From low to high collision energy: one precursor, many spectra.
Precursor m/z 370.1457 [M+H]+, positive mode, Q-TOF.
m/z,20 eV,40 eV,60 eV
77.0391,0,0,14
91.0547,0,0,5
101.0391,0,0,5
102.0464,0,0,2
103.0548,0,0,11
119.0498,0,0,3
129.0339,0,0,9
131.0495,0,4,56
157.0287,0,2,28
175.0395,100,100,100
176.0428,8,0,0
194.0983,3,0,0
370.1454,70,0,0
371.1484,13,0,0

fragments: 175.0395 C10H7O3+; 157.0287 C10H5O2+; 131.0495 C9H7O+; 103.0548 C8H7+; 77.0391 C6H5+
formula: C21H20FNO4
smiles: O=C(O)c1cc2cc(CN3CCC(Oc4ccc(F)cc4)CC3)ccc2o1
